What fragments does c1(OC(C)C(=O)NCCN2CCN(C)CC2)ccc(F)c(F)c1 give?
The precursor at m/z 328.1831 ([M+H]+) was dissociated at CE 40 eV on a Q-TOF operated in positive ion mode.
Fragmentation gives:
strong (>30%): 98.061 99.069
medium (5-30%): 70.066 101.108 113.108 157.047 228.084
weak (<5%): 127.124
